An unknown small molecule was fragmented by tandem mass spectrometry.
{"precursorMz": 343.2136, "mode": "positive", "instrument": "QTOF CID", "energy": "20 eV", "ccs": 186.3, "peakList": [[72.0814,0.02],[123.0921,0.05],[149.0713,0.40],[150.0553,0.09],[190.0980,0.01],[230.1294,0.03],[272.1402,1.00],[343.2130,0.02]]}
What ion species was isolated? [M+H]+. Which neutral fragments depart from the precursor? C4H9N (pyrrolidine) to 272.1402. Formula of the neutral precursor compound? C19H26N4O2. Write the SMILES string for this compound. Cc1ccc(C(CNC(=O)c2c3c(nn2C)CCC3)N2CCCC2)o1.
